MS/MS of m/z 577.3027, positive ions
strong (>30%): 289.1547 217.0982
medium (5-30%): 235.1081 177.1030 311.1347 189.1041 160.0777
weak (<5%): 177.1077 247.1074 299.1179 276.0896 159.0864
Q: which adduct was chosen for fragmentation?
[2M+H]+
Formula:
C16H20N2O3
Deduce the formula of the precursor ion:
C32H41N4O6+
Exercise: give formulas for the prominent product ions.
217.0982 C12H13N2O2+; 189.1041 C11H13N2O+; 177.1030 C10H13N2O+
What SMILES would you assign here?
C1(COCC(=O)N2CC(C)NC(=O)c3ccccc32)CC1
Identified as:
1-[2-(cyclopropylmethoxy)acetyl]-3-methyl-2,3,4,5-tetrahydro-1H-1,4-benzodiazepin-5-one
Which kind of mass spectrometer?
Bruker timsTOF Pro 2
Which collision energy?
stepped 20/40/60 eV
Collision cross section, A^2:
226.8
